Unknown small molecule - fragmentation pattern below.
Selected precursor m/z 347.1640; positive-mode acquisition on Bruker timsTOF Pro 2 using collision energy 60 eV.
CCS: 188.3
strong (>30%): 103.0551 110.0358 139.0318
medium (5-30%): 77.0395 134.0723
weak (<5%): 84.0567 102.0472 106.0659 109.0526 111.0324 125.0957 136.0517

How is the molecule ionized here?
[M+H]+
Key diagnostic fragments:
77.0395 = phenyl
Best-fit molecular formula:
C18H23ClN4O
What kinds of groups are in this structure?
amide, aniline nitrogen, benzene ring, pyrazole, aryl chloride
Molecular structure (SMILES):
CC(c1ccc(Cl)cc1)N(C(=O)c1cnn(C(C)C)c1N)C1CC1
